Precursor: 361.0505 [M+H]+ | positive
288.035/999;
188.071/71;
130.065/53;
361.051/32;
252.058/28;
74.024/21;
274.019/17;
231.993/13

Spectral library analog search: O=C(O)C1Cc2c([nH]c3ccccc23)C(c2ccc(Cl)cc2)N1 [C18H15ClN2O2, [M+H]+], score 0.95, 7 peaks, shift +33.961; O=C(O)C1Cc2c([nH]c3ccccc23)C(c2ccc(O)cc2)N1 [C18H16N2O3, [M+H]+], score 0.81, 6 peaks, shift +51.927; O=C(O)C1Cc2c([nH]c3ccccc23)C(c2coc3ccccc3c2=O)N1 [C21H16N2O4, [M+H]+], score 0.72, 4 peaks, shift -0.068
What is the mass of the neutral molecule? 360.0432
Formula: C18H14Cl2N2O2
Into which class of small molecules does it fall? Alkaloids and derivatives > Harmala alkaloids
Best-matching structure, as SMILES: O=C(O)C1Cc2c([nH]c3ccccc23)C(c2ccc(Cl)cc2Cl)N1
What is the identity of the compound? GNF-Pf-4188
Which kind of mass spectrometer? Orbitrap ID-X
Collision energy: NCE 20%
